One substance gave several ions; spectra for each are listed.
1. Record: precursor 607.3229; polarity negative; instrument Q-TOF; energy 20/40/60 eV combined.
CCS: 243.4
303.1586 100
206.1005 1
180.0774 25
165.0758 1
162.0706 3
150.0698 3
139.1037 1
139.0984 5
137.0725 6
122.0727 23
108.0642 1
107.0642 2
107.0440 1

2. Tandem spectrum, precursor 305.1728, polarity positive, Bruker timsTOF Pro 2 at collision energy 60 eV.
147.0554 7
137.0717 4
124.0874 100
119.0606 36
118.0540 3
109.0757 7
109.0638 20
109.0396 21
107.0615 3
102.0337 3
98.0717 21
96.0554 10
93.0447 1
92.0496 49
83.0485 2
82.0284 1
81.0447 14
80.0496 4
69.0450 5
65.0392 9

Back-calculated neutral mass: 304.1651 from 607.3229 as [2M-H]-, 304.1655 from 305.1728 as [M+H]+.
- What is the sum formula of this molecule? C14H20N6O2
- Which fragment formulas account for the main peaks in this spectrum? from the [M+H]+ precursor, 124.0874 C6H10N3+, 119.0606 C7H7N2+, 109.0396 C5H5N2O+, 98.0717 C4H8N3+, 92.0496 C6H6N+
- Annotated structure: CCc1nc(C(C)NC(=O)c2c[nH]nc2C2CCOC2)n[nH]1
